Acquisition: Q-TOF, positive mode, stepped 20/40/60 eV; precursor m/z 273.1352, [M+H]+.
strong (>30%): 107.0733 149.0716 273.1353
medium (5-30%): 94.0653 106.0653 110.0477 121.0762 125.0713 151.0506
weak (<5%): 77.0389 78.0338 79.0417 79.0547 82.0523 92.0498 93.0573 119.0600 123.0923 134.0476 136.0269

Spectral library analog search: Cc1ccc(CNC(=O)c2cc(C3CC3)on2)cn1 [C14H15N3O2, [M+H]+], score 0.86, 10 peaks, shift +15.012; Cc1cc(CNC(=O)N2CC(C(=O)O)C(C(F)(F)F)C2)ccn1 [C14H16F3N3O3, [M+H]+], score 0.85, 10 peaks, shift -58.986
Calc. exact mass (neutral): 272.1273
Q: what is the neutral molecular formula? C14H16N4O2
Annotate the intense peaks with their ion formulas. 149.0716 C8H9N2O+, 107.0733 C7H9N+, 94.0653 C6H8N+
Notes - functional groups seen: methoxy, urea, pyridine
Which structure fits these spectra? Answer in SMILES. COc1ncccc1NC(=O)NCc1ccncc1C
Structure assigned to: 3-(2-methoxypyridin-3-yl)-1-[(3-methylpyridin-4-yl)methyl]urea
